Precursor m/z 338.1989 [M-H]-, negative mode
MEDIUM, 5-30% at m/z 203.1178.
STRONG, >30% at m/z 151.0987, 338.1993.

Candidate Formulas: C19H25N5O (+0.8 ppm), C19H33NS2 (+2.2 ppm), C11H29N7O3S (+2.7 ppm), C12H30N5O4P (+7.8 ppm); 22 CHNOPSFCl formulas within 10 ppm
Formula: C19H25N5O
Precursor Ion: C19H24N5O-
Fragments: 203.1178 C12H15N2O-; 151.0987 C7H11N4-
Groups: urea, benzene ring
Smiles: Cc1nc2n(n1)CC(NC(=O)NCC1(C)Cc3ccccc3C1)CC2
Name: 1-[(2-methyl-2,3-dihydro-1H-inden-2-yl)methyl]-3-{2-methyl-5H,6H,7H,8H-[1,2,4]triazolo[1,5-a]pyridin-6-yl}urea
Instrument: Bruker timsTOF Pro 2
Collision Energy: 20 eV
Ccs: 191.9
